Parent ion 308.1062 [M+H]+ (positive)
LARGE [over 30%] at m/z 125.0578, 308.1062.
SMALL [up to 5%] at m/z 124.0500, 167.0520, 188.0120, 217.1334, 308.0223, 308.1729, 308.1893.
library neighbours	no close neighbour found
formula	C14H17N3O3S
precursor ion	C14H18N3O3S+
fragments	125.0578 C5H7N3O+
groups	methoxy, sulfonamide, benzene ring, pyrimidine
smiles	COc1ncc(NS(=O)(=O)c2c(C)cc(C)cc2C)cn1
instrument	Orbitrap ID-X
collision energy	NCE 20
